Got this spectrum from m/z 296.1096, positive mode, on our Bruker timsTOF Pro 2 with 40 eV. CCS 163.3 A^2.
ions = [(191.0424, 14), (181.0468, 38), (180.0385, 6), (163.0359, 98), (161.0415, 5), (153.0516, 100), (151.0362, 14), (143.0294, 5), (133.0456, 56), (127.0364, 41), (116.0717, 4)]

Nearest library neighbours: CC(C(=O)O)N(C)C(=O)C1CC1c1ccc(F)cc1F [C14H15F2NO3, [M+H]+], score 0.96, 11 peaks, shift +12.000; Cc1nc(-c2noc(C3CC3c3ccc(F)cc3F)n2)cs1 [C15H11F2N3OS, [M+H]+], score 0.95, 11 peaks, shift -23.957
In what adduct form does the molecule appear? [M+H]+
Exact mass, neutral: 295.1020
Which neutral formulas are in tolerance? C15H15F2NO3 (+1.1 ppm), C10H19ClFN5S (-3.6 ppm), C21H13NO (+8.8 ppm); 31 CHNOPSFCl formulas within 10 ppm
Which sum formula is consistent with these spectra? C15H15F2NO3
Annotate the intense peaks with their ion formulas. 181.0468 C10H7F2O+; 163.0359 C10H5F2+; 153.0516 C9H7F2+; 151.0362 C9H5F2+; 127.0364 C7H5F2+
Which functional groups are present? carboxylic acid; amide; benzene ring; aryl fluoride
Inferred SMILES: C(C(=O)O)N(C(=O)C1CC1c1ccc(F)cc1F)C1CC1
Q: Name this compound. 2-{N-cyclopropyl-1-[2-(2,4-difluorophenyl)cyclopropyl]formamido}acetic acid
